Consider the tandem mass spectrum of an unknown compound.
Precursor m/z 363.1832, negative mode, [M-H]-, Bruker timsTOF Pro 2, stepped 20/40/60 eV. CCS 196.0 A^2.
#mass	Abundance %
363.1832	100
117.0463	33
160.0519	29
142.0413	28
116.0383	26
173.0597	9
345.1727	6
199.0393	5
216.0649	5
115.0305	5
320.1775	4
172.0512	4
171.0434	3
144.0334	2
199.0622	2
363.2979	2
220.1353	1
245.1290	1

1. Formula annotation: C21H24N4O2
2. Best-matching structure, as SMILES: NC(=O)CN(C(=O)c1ccc2cc[nH]c2n1)C(C)c1ccc(CCC)cc1
3. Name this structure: 2-{N-[1-(4-propylphenyl)ethyl]-1-{1H-pyrrolo[2,3-b]pyridin-6-yl}formamido}acetamide
